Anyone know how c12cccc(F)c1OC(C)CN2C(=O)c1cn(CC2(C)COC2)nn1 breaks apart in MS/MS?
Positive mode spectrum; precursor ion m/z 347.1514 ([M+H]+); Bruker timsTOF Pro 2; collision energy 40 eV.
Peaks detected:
180.081 999
191.070 658
220.077 646
190.065 630
205.042 542
178.062 481
192.081 475
247.088 424
206.052 362
85.065 357
180.046 332
164.051 298
194.056 296
94.065 257
138.036 230
204.076 229
219.093 215
152.051 199
112.077 180
219.060 175
